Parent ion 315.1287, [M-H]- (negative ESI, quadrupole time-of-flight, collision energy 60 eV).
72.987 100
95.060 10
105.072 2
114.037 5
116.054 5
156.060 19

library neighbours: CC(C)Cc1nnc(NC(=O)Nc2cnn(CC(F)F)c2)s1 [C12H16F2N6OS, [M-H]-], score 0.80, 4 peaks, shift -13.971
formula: C16H20N4OS
fragments: 156.060 C6H10N3S-
groups: urea; benzene ring
smiles: CC(C)Cc1nnc(NC(=O)NC2Cc3ccccc3C2)s1
